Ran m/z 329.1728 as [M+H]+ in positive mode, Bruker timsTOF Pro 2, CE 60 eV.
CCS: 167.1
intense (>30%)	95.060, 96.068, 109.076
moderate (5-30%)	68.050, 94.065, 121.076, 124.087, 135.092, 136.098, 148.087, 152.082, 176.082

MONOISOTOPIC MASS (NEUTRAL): 328.1648
Proposed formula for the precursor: C16H21N6O2+
Loss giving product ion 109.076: C10H12N4O2
Q: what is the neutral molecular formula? C16H20N6O2
Structure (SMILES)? Cc1nc2cc(=O)[nH]n2c(C)c1CC(=O)NCCc1cncn1C
